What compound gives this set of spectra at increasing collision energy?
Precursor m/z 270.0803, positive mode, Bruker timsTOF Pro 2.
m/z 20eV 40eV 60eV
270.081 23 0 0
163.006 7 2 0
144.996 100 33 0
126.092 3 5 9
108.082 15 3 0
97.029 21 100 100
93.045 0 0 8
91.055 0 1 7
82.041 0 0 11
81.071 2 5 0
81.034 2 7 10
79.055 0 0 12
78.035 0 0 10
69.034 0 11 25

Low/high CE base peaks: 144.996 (C5H5O3S+) / 97.029 (C5H5O2+).
1. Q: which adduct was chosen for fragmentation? [M+H-H2O]+
2. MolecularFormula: C12H17NO5S
3. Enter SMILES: Cc1ccc(S(=O)(=O)NC2CCC(CC(=O)O)C2)o1
4. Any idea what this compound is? rac-2-[(1R,3S)-3-(5-methylfuran-2-sulfonamido)cyclopentyl]acetic acid
